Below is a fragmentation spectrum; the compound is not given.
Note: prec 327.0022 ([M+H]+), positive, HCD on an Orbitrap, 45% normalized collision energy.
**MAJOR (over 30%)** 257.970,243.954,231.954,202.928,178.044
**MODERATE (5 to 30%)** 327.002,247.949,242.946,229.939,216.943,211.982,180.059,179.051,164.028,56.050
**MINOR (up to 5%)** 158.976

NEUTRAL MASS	325.9949
PRECURSOR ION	C10H12BrN6S+
FRAGMENTS	257.970 C8H9BrN3S+, 243.954 C7H7BrN3S+, 231.954 C6H7BrN3S+, 216.943 C6H6BrN2S+, 211.982 C7H7BrN3+, 202.928 C5H4BrN2S+, 178.044 C8H8N3S+, 164.028 C7H6N3S+
FORMULA	C10H11BrN6S
RDBE	8
SMILES	c1cnn(C2CN(c3nc(SC)ncc3Br)C2)n1
